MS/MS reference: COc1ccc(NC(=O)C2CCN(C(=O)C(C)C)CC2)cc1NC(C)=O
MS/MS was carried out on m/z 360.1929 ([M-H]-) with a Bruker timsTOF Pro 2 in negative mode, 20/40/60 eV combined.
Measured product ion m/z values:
149.036 100
360.193 71
191.047 50
345.169 38
121.042 7
330.146 6
164.059 5
303.159 4
122.050 3
